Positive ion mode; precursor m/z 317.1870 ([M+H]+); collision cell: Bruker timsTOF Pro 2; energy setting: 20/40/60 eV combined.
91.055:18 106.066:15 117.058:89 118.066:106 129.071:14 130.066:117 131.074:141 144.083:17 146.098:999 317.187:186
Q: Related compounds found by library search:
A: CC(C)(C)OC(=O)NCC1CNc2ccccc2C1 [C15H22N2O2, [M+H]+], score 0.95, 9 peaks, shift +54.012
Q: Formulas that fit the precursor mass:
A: C18H24N2O3 (+3.3 ppm), C13H25ClN6O (+6.0 ppm), C18H27ClF2 (+8.8 ppm); 25 CHNOPSFCl formulas within 10 ppm
Q: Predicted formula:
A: C18H24N2O3
Q: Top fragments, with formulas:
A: 146.098 C10H12N+, 131.074 C9H9N+, 130.066 C9H8N+, 118.066 C8H8N+, 117.058 C8H7N+
Q: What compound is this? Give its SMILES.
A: COC(=O)C1CCN(C(=O)CN2c3ccccc3CC2C)CC1
